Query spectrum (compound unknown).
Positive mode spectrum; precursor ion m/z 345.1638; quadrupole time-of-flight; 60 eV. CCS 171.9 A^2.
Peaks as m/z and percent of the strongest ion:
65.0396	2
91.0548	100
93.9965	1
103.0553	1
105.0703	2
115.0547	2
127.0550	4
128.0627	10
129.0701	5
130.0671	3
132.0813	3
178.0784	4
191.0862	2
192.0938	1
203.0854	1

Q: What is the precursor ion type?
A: [M+H]+
Q: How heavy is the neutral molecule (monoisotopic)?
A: 344.1558
Q: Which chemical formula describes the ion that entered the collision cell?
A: C19H25N2O2S+
Q: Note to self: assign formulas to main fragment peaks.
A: 129.0701 C10H9+; 128.0627 C10H8+; 91.0548 C7H7+
Q: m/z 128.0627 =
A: C10H8+
Q: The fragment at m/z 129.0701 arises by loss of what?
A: C9H16N2O2S
Q: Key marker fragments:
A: 91.0548 = benzyl/tropylium
Q: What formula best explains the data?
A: C19H24N2O2S
Q: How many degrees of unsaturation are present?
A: 9
Q: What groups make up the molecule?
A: sulfonamide, benzene ring
Q: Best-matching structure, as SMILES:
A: O=S(=O)(N(C)CC)N1CCc2ccccc2C1Cc1ccccc1
